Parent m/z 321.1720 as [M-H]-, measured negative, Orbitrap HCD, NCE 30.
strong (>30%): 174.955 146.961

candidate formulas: C11H23F5N4O (+0.2 ppm), C19H22N4O (-0.3 ppm), C19H30S2 (+1.2 ppm), C14H22F4N4 (+3.8 ppm); 13 CHNOPSFCl formulas within 5 ppm
formula: C19H22N4O
precursor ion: C19H21N4O-
